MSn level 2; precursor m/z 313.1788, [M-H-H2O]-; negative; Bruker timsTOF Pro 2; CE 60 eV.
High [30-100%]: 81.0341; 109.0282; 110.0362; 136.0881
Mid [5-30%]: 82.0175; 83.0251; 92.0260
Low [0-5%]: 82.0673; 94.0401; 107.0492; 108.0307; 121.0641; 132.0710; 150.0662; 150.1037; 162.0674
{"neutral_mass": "332.1961", "candidate_formulas": "C8H26ClFN10O (+0.8 ppm), C16H24N6O2 (+1.7 ppm), C14H29N4O3P (-3.3 ppm), C21H26F2O (+4.4 ppm); 28 CHNOPSFCl formulas within 10 ppm", "formula": "C16H24N6O2", "smiles": "CCN1CCOC(CNC(=O)Cn2cccn2)C1c1nccn1C"}
